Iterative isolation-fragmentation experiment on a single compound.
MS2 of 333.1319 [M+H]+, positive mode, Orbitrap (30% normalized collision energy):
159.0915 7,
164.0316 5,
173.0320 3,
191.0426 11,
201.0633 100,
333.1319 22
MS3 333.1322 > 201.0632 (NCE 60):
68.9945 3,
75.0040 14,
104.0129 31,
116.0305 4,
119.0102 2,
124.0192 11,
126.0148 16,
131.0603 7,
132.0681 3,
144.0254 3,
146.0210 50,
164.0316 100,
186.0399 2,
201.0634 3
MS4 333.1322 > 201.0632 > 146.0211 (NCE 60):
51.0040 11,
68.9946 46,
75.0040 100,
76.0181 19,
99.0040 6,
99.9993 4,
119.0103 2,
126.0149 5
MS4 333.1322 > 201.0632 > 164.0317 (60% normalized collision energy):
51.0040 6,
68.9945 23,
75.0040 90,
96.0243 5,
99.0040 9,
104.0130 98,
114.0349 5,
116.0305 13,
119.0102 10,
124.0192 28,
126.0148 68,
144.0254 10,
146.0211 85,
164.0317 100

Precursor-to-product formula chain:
C17H16F3N4+ -(C8H8N2)-> C9H8F3N2+ -(C3H5N)-> C6H3F3N+
C17H16F3N4+ -(C8H8N2)-> C9H8F3N2+ -(FH4N)-> C9H4F2N+
{"formula": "C17H15F3N4", "smiles": "Cc1nc2ccccc2n1C1CN(c2cc(C(F)(F)F)ccn2)C1"}
